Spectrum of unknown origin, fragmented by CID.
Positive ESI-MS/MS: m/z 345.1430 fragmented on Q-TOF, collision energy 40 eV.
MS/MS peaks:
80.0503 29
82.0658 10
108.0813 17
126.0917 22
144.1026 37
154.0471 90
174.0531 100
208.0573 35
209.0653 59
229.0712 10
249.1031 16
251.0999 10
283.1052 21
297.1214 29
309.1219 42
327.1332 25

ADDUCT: [M+H]+
FORMULA: C16H19F3N2O3
SMILES: O=C1C(N2CC(O)CC2CO)CCN1c1ccccc1C(F)(F)F
NAME: (2S,4S)-4-hydroxy-2-(hydroxymethyl)-1'-[2-(trifluoromethyl)phenyl]-[1,3'-bipyrrolidin]-2'-one
